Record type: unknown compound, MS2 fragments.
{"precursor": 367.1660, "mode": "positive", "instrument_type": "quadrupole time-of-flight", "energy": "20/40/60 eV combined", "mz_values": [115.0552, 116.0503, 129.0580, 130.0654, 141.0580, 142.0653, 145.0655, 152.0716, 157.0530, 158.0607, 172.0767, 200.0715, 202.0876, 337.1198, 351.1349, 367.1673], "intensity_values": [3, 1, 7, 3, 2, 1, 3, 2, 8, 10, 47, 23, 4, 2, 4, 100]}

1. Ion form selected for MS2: [M+H]+
2. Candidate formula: C21H22N2O4
3. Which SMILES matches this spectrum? COc1ccc2nc(C)c(C(=O)N(C)c3ccc(OC)c(OC)c3)cc2c1
